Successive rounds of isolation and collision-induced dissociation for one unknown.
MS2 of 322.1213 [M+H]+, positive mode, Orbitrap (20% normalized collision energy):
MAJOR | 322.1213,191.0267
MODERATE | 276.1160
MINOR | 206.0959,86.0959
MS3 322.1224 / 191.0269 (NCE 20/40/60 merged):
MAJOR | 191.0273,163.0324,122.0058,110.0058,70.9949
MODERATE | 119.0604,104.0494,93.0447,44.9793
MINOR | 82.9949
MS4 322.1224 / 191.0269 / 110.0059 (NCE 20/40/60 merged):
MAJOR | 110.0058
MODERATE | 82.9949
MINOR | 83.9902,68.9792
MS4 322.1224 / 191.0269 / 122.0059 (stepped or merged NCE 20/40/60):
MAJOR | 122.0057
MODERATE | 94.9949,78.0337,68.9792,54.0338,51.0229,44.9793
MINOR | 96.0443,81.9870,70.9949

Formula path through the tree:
C15H20N3O3S+, minus C6H13NO2 gives C9H7N2OS+, minus C4H3NO gives C5H4NS+
Anyone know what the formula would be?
C15H19N3O3S
Title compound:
EiM08-09945
Structure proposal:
Cc1nc(-n2cccc2)sc1C(=O)NC(CC(C)C)C(=O)O
